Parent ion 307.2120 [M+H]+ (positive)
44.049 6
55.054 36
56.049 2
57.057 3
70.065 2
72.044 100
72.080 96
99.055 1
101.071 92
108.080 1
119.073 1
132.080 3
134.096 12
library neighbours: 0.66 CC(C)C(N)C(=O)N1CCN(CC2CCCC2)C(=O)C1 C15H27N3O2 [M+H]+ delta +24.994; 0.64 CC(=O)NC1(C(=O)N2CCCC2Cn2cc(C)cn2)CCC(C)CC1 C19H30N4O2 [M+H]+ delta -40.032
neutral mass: 306.2056
formula: C16H26N4O2
fragments: 134.096 C9H12N+; 132.080 C9H10N+; 101.071 C4H9N2O+; 72.080 C4H10N+; 72.044 C3H6NO+; 55.054 C4H7+; 44.049 C2H6N+
rdbe: 6
groups: amide; primary amine; aniline nitrogen; benzene ring
smiles: C(CNC(=O)CNC(=O)C(N)C(C)C)N(C)c1ccccc1
instrument: Orbitrap ID-X
collision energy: NCE 60
